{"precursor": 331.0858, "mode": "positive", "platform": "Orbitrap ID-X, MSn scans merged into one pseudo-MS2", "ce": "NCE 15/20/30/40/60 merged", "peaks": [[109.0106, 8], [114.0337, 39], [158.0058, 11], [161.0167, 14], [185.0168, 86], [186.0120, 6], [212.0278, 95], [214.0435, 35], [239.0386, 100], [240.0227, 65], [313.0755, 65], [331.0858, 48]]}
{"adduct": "[M+H]+", "neutral_mass": "330.0787", "formula": "C15H14N4O3S", "fragments": "313.0755 C15H13N4O2S+, 240.0227 C12H6N3OS+, 239.0386 C12H7N4S+, 214.0435 C11H8N3S+, 212.0278 C11H6N3S+", "neutral_losses": "H2O (water) to 313.0755", "smiles": "s1c(-c2nccnc2C(=O)NC(CO)CO)nc2ccccc12"}
